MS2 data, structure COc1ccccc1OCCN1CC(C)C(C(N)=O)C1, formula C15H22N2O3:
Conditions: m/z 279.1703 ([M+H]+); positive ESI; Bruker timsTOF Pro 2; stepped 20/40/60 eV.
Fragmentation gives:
[279.171,999]
[262.144,174]
[234.149,72]
[155.118,319]
[138.092,72]
[110.097,256]
[96.081,116]
[83.049,102]
Collision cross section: 161.8
